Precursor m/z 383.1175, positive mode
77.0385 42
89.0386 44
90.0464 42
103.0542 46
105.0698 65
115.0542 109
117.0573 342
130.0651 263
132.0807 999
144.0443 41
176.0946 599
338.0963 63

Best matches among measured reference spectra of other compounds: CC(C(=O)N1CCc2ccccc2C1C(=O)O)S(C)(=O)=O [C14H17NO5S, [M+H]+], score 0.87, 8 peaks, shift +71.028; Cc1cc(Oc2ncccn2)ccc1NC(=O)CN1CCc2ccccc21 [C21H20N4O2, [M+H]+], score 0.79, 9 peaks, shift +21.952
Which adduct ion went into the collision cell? [M+H]+
Possible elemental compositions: C19H18N4O3S (+0.7 ppm), C13H24Cl2N6OS (-1.9 ppm), C14H27ClF3O2PS (-2.0 ppm), C10H24ClFN4O6S (+3.4 ppm), C12H22ClF3N2O6 (-4.3 ppm); 75 CHNOPSFCl formulas within 5 ppm
Which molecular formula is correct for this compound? C19H18N4O3S
Substructure-indicative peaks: 77.0385 = phenyl
What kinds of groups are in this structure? amide, aniline nitrogen, sulfonamide, benzene ring, pyrazole
Compound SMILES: NC(=O)C1CCN(S(=O)(=O)c2cnn(-c3ccccc3)c2)c2ccccc21
Instrument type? Orbitrap ID-X, MSn scans merged into one pseudo-MS2
Which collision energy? stepped or merged NCE 15/20/40/60
